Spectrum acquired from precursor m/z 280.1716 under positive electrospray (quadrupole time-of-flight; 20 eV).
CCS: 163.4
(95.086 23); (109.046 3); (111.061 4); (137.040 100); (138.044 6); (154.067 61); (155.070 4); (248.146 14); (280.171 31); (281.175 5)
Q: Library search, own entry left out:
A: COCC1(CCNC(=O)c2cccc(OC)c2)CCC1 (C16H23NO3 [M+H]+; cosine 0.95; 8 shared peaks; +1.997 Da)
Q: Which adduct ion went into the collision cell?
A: [M+H]+
Q: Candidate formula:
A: C16H22FNO2
Q: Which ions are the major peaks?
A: 154.067 C8H9FNO+, 137.040 C8H6FO+, 95.086 C7H11+
Q: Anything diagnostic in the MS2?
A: 109.046 = fluorobenzyl
Q: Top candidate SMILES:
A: O=C(NC1CCC(COC)CC1)c1cc(F)ccc1C
